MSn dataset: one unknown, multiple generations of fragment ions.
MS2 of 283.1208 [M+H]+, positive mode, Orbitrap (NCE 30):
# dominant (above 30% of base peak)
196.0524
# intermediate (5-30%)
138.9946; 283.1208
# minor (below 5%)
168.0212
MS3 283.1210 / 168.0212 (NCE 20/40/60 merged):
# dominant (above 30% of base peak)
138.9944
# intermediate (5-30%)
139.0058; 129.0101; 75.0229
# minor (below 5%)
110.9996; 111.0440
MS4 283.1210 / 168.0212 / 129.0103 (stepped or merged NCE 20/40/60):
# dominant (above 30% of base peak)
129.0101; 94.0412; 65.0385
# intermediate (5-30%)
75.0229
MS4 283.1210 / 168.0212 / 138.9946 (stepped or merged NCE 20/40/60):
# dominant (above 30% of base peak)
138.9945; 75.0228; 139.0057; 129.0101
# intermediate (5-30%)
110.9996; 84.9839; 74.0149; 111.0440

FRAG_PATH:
C14H20ClN2O2+, minus C6H13NO gives C8H7ClNO+, minus C2HN gives C6H6ClO+
C14H20ClN2O2+, minus C6H13NO gives C8H7ClNO+, minus CH3N gives C7H4ClO+
Molecular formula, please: C14H19ClN2O2
What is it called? Eprobemide
Translate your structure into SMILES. c1cc(C(=O)NCCCN2CCOCC2)ccc1Cl
